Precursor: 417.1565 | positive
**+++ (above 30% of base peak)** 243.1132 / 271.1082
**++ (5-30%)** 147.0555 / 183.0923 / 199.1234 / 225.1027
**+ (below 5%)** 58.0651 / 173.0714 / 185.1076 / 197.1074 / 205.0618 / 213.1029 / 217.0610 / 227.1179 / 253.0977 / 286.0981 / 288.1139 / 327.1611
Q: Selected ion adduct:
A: [M+H-H2O]+
Q: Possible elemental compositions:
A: C23H22N4O5 (+1.8 ppm), C17H32F2O6S2 (-2.4 ppm), C17H24F2N4O7 (-3.5 ppm), C23H31ClN2S2 (-4.4 ppm), C14H24F5N6O2P (-4.8 ppm); 99 CHNOPSFCl formulas within 5 ppm
Q: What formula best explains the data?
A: C23H22N4O5
Q: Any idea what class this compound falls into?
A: Diazanaphthalenes / Benzodiazines
Q: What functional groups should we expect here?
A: carboxylic acid; lactam; alcohol; secondary amine; benzene ring; pyrimidine
Q: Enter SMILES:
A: CC1(C)NC2N(C1=O)c1ccccc1C2(O)CC(C(=O)O)n1cnc2ccccc2c1=O
Q: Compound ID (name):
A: Tryptoquivaline Q
Q: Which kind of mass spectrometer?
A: Orbitrap ID-X
Q: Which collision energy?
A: NCE 30%
